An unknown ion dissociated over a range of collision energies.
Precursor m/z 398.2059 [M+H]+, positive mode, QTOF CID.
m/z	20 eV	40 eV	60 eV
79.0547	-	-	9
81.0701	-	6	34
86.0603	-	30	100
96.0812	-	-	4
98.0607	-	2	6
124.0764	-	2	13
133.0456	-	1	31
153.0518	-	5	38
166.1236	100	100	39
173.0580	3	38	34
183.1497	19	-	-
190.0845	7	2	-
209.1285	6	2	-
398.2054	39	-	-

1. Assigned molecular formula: C20H26F3N3O2
2. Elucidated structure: O=C(NCc1ccccc1CC(F)(F)F)NC1CCCC(N2CCCC2=O)C1
